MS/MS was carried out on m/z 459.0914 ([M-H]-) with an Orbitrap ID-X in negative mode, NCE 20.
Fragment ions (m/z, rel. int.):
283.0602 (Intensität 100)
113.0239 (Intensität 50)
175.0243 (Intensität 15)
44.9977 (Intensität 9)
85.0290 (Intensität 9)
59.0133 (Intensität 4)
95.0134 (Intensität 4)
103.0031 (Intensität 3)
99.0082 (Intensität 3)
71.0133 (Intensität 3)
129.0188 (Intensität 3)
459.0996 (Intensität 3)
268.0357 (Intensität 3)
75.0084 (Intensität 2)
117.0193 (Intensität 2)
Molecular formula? C22H20O11
Contained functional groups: carboxylic acid; phenol; alcohol; methoxy; glycoside; benzene ring
Which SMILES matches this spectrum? c1(-c2ccccc2)cc(=O)c2c(O)c(OC)c(OC3OC(C(=O)O)C(O)C(O)C3O)cc2o1
Name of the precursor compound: oroxylin A glucuronide
